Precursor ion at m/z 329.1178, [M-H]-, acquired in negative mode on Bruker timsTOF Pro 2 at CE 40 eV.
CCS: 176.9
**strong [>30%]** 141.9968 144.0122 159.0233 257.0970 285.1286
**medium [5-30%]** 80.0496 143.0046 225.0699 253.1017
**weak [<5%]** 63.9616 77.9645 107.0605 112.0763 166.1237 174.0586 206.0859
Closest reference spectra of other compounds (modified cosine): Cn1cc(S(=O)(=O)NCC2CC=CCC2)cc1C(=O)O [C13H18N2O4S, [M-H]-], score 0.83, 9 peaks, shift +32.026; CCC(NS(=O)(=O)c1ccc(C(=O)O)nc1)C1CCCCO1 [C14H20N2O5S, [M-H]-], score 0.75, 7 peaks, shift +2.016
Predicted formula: C14H22N2O5S
Assigned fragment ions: 285.1286 C13H21N2O3S-, 257.0970 C11H17N2O3S-, 225.0699 C10H13N2O2S-, 159.0233 C5H7N2O2S-, 144.0122 C5H6NO2S-, 143.0046 C5H5NO2S-, 141.9968 C5H4NO2S-, 80.0496 C5H6N-
List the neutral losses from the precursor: CO2 (carbon dioxide) to 285.1286
Q: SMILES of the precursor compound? COCC1(CCNS(=O)(=O)c2cc(C(=O)O)n(C)c2)CCC1
